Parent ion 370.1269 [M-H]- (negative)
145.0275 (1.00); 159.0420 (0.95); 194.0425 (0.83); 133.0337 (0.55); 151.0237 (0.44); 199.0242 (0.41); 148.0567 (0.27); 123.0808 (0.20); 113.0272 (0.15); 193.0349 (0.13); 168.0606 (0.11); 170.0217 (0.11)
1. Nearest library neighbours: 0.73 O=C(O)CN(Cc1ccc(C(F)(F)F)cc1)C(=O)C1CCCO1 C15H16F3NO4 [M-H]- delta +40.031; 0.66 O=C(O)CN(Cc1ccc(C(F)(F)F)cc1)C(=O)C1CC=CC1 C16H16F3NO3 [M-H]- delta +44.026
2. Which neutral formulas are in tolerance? C18H20F3NO4 (-0.7 ppm), C13H26FN3O4S2 (-1.9 ppm), C19H21F4NS (+2.9 ppm), C12H25N3O8S (-5.5 ppm); 88 CHNOPSFCl formulas within 10 ppm
3. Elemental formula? C18H20F3NO4
4. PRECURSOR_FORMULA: C18H19F3NO4-
5. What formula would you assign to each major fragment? 194.0425 C10H6F2NO-; 159.0420 C8H6F3-; 145.0275 C7H4F3-
6. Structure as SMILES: C(c1ccc(C(F)(F)F)cc1)N(CC(=O)O)C(=O)C1CC12CCOCC2
7. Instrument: Bruker timsTOF Pro 2
8. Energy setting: 60 eV
9. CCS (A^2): 185.7
